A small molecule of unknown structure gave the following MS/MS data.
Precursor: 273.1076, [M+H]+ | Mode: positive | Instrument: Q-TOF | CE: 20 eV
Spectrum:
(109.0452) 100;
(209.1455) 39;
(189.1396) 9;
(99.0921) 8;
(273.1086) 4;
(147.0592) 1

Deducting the [M+H]+ adduct from the precursor gives 273.1076 - 1.0073 = 272.1003 Da.
Mass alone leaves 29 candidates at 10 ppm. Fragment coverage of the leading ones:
C20H13F +0.7 ppm, 64%
C10H11F3N6 +2.2 ppm, 69%
C12H17FN2O2S +3.1 ppm, 100%
C17H14F2O -3.5 ppm, 64%
C14H15F3O2 -7.7 ppm, 64%
Selected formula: C12H17FN2O2S (error +3.1 ppm, RDBE 5).
Major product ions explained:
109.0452 C7H6F+, loss of C5H12N2O2S; fluorobenzyl
99.0921 C5H11N2+, loss of C7H7FO2S
Q: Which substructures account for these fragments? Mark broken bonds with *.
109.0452 *Cc1ccc(F)cc1
99.0921 *N1CCNC(C)C1
Annotation: CC1CN(S(=O)(=O)Cc2ccc(F)cc2)CCN1, C12H17FN2O2S
